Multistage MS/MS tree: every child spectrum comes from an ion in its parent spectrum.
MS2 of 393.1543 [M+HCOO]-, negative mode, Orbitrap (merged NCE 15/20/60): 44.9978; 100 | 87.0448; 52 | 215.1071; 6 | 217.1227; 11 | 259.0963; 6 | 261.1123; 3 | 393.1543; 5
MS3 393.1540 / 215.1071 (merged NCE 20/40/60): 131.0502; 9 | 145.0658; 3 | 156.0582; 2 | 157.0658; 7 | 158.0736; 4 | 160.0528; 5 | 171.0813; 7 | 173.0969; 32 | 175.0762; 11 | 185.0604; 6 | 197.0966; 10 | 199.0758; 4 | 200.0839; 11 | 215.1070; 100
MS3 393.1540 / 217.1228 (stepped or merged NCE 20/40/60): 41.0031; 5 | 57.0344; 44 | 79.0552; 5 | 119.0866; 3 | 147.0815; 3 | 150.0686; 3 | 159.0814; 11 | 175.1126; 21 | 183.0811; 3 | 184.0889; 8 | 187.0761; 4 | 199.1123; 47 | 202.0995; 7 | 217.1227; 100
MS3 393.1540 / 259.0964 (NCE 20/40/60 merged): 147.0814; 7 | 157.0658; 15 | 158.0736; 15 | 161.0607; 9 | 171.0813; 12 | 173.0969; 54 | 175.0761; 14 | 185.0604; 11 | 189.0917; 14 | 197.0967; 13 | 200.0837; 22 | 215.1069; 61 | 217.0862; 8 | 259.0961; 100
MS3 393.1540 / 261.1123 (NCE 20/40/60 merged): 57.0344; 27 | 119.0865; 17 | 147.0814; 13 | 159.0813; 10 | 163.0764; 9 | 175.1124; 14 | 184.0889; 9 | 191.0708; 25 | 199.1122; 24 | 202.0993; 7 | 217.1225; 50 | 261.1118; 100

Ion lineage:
C20H25O8-, minus C6H10O6 gives C14H15O2-
C20H25O8-, minus C6H8O6 gives C14H17O2-
C20H25O8-, minus C5H10O4 gives C15H15O4-
C20H25O8-, minus C5H8O4 gives C15H17O4-
Q: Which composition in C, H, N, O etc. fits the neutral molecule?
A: C19H24O6
Q: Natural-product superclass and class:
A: Terpenoids > Sesquiterpenoids > Germacrane sesquiterpenoids
Q: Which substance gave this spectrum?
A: tagitinin C
Q: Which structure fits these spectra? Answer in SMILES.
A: C=C1C(=O)OC2C=C(C)C(=O)C=CC(C)(O)CC(OC(=O)C(C)C)C12
